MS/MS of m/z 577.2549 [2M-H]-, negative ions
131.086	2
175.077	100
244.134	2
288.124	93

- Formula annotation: C16H19NO4
- Top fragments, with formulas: 288.124 C16H18NO4-, 175.077 C11H11O2-
- Total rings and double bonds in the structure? 8
- Annotation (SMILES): O=C(O)C1COCCN1C(=O)c1ccc2c(c1)CCCC2
- Which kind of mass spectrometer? Bruker timsTOF Pro 2
- Collision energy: 40 eV
- CCS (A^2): 231.4
